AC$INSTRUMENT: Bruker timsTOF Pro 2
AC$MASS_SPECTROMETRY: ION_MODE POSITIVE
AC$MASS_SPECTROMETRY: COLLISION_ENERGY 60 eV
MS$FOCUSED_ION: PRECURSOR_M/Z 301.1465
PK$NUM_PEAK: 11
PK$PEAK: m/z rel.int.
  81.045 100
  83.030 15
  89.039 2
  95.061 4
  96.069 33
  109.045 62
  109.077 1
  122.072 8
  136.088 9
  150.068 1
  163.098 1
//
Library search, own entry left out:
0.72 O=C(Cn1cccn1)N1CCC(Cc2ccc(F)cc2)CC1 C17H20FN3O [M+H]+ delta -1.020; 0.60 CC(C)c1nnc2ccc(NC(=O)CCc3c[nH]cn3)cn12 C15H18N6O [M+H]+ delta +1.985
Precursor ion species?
[M+H]+
Give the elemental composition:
C16H17FN4O
Formula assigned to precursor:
C16H18FN4O+
Main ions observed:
109.045 C7H6F+; 96.069 C5H8N2+; 95.061 C5H7N2+; 81.045 C4H5N2+
The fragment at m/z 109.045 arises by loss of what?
C9H12N4O
Give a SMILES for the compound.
C#CCN(Cc1ccc(F)cc1)C(=O)Nc1cc(C)nn1C
